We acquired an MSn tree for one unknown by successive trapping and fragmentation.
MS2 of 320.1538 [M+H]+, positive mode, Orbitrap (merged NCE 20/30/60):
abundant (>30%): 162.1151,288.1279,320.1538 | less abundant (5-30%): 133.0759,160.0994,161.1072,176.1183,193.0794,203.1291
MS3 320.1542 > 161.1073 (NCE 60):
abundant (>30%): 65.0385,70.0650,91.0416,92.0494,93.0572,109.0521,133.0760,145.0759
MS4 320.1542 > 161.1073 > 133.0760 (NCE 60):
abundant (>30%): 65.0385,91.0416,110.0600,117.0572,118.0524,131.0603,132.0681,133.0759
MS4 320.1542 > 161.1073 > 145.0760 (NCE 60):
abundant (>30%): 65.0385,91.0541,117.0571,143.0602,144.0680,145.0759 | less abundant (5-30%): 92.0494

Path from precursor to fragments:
C15H22N5OS+ -(C5H9N3OS)-> C10H13N2+ -(C2H4)-> C8H9N2+
C15H22N5OS+ -(C5H9N3OS)-> C10H13N2+ -(CH4)-> C9H9N2+
What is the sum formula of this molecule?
C15H21N5OS
Inferred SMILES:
COC(C)c1nsc(NCc2ccnc(N3CCCC3)c2)n1
